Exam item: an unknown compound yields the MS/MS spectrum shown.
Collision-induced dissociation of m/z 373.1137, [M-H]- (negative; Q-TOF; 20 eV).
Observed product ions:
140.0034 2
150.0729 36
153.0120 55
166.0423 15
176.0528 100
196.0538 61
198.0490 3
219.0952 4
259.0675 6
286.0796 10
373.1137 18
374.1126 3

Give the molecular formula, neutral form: C20H20ClFN2O2. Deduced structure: O=C(NC1CC1c1cccc(F)c1)N1CCOC(c2ccc(Cl)cc2)C1.
